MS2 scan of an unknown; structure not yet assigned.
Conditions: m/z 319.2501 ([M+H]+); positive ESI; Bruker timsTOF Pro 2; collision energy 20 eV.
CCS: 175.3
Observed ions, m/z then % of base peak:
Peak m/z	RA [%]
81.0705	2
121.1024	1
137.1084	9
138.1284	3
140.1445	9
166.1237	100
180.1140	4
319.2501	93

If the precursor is [M+H]+, then M = 319.2501 - 1.0073 = 318.2428 Da.
Accurate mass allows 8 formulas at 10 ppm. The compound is C18H30N4O (+2.7 ppm, 6 rings plus double bonds).
Going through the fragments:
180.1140 C9H14N3O+, loss of C9H17N
166.1237 C10H16NO+, loss of C8H15N3
140.1445 C9H18N+, loss of C9H13N3O
138.1284 C9H16N+, loss of C9H15N3O
137.1084 C8H13N2+, loss of C10H18N2O
Identity: 2-cyclopentyl-N-[2-(1,3,5-trimethyl-1H-pyrazol-4-yl)ethyl]pyrrolidine-1-carboxamide, C18H30N4O, structure Cc1c(CCNC(=O)N2CCCC2C2CCCC2)c(C)nn1C.
